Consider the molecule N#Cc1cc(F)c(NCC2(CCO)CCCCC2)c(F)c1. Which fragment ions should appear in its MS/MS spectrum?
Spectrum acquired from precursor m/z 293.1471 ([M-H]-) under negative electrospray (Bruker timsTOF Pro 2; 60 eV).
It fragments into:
#m/z;intensidade
88.020;11
98.004;22
100.020;32
112.006;6
113.014;20
115.030;45
118.009;100
120.025;7
133.020;30
135.036;87
136.020;50
138.016;20
150.023;23
153.027;73
161.015;7
CCS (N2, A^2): 167.9
